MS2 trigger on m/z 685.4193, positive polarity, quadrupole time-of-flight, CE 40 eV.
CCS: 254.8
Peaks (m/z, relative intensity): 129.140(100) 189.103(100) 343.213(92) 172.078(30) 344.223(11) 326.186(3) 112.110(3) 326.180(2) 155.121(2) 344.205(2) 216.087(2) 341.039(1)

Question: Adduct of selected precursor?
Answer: [2M+H]+
Question: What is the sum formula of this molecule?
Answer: C19H26N4O2
Question: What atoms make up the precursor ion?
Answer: C38H53N8O4+
Question: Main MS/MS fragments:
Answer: 343.213 C19H27N4O2+, 189.103 C11H13N2O+, 129.140 C7H17N2+
Question: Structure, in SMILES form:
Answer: Cn1c(=O)c(CNC(=O)NC(CN)C2CCCC2)cc2ccccc21
